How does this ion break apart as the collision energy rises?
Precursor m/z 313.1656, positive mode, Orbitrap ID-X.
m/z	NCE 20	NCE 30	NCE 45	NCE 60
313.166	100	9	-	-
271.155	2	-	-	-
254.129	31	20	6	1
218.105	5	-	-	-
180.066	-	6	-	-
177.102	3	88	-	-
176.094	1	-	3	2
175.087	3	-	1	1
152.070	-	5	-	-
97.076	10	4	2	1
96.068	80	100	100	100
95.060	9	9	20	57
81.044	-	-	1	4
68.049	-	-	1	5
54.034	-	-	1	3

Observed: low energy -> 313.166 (C17H21N4O2+) base peak; high energy -> 96.068 (C5H8N2+) base peak.
Question: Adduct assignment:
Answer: [M+H]+
Question: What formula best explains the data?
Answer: C17H20N4O2
Question: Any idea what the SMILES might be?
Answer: c1cc(C)c2c(c1)c(NC(C)=O)c(OCc1cncn1C)n2C
